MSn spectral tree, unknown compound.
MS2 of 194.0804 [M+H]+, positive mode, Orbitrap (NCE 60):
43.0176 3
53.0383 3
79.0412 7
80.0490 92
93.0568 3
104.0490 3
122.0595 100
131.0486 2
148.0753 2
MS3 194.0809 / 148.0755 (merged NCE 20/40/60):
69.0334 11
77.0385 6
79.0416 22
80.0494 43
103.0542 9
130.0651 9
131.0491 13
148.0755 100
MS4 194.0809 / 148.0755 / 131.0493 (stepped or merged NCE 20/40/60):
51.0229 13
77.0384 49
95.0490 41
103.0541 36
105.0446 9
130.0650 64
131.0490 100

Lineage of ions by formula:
C10H12NO3+, minus CH2O2 gives C9H10NO+, minus H3N gives C9H7O+
{"formula": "C10H11NO3", "smiles": "c1cncc(C2(O)CC(C(=O)O)C2)c1"}
